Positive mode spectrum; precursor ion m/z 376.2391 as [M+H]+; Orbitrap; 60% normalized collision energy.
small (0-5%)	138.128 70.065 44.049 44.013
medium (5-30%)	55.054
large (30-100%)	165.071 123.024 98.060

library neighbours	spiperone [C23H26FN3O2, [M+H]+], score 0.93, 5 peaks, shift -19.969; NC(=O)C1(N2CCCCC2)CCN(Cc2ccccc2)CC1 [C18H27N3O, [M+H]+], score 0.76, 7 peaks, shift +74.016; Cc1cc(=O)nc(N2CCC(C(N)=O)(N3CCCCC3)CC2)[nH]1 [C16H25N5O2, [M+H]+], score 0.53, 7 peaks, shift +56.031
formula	C21H30FN3O2
fragments	165.071 C10H10FO+, 138.128 C9H16N+, 123.024 C7H4FO+, 98.060 C5H8NO+, 70.065 C4H8N+, 55.054 C4H7+
class	Organooxygen compounds / Carbonyl compounds
groups	amide; ketone; tertiary amine; benzene ring; piperidine; aryl fluoride
smiles	NC(=O)C1(N2CCCCC2)CCN(CCCC(=O)c2ccc(F)cc2)CC1
name	Pipamperone
